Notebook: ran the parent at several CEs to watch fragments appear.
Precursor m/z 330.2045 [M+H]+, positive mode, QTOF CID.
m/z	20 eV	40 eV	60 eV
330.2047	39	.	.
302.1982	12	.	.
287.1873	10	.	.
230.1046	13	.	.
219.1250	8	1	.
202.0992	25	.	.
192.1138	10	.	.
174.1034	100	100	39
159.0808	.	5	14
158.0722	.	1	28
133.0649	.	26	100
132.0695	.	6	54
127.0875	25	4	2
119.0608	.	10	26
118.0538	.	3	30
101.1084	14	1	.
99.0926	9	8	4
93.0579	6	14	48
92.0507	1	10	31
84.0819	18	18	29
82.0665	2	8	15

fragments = 230.1046 C11H12N5O+; 133.0649 C9H9O+; 127.0875 C6H11N2O+; 119.0608 C7H7N2+; 101.1084 C5H13N2+; 93.0579 C6H7N+; 92.0507 C6H6N+; 84.0819 C5H10N+
formula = C16H23N7O
smiles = CCC(Nc1nnnn1-c1ccccc1)C(=O)N1CCCC(N)C1
